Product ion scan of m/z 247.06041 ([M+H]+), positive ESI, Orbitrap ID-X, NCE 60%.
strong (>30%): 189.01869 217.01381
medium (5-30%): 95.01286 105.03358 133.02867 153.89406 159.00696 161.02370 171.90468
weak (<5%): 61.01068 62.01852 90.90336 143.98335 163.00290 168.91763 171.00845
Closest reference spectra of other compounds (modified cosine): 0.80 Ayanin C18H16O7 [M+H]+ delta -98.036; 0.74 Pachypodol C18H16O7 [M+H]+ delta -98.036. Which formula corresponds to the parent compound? C13H10O5. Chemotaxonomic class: Phenylpropanoids and polyketides > Coumarins and derivatives > Furanocoumarins. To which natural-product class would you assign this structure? Shikimates and Phenylpropanoids; Coumarins; Furocoumarins. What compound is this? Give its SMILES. COc1c2ccoc2c(OC)c2oc(=O)ccc12. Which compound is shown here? Isopimpinellin. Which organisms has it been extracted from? Apium graveolens, Toddalia asiatica and others.
